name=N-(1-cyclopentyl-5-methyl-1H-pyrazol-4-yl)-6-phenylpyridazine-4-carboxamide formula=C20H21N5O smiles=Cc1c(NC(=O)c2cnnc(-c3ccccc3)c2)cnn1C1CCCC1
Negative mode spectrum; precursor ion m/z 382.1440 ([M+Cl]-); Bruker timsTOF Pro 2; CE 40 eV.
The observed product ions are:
(346.167 49.4)|(190.101 2.2)|(155.061 100.0)|(127.056 56.1)|(122.036 4.6)
